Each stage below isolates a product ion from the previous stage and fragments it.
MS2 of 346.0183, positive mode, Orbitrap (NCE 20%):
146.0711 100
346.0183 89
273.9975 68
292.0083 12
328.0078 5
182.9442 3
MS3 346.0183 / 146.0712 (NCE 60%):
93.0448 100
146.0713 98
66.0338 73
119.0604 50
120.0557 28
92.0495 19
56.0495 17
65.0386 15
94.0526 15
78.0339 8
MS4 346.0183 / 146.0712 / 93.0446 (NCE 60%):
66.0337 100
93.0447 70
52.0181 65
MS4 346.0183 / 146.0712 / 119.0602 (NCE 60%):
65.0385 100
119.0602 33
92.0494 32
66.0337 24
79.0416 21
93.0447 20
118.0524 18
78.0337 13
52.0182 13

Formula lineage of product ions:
C15H13BrN3O2+, minus C7H5BrO2 gives C8H8N3+, minus C3H3N gives C5H5N2+
C15H13BrN3O2+, minus C7H5BrO2 gives C8H8N3+, minus CHN gives C7H7N2+
1. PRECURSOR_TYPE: [M+H]+
2. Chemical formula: C15H12BrN3O2
3. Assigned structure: O=C1CCN(C(=O)c2ccc(Br)cc2)c2cnccc2N1
